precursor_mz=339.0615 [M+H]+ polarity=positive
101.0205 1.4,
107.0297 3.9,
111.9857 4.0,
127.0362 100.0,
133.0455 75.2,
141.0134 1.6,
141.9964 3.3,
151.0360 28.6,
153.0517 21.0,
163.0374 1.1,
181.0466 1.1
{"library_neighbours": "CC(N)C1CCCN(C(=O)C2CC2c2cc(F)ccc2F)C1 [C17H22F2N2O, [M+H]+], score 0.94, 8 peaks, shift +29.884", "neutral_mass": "338.0537", "candidate_formulas": "C15H12F2N2O3S (+1.6 ppm), C11H18ClF3O4S (-7.2 ppm), C13H16ClFO7 (-7.8 ppm), C9H17ClF2N2O5S (+8.1 ppm), C12H14Cl2F2N4O (+8.7 ppm); 125 CHNOPSFCl formulas within 10 ppm", "formula": "C15H12F2N2O3S", "fragments": "153.0517 C9H7F2+; 151.0360 C9H5F2+; 127.0362 C7H5F2+", "smiles": "O=C(O)c1csc(CNC(=O)C2CC2c2cc(F)ccc2F)n1", "instrument": "Bruker timsTOF Pro 2", "collision_energy": "60 eV", "ccs": "176.7"}
